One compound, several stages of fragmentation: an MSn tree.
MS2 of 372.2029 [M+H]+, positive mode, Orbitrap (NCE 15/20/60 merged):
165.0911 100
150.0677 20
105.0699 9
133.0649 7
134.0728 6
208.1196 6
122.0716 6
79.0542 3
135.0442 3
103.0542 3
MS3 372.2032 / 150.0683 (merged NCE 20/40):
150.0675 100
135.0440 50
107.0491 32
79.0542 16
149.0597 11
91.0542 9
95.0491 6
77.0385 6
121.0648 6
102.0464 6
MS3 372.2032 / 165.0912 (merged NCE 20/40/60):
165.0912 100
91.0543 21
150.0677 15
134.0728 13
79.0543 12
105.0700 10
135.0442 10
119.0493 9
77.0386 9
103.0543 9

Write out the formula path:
C19H26N5O3+, minus C10H16N5O gives C9H10O2+
C19H26N5O3+, minus C9H13N5O gives C10H13O2+
{"formula": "C19H25N5O3", "smiles": "COc1ccc(C(C)NC(=O)N2CCN(c3ncccn3)CC2)cc1OC"}
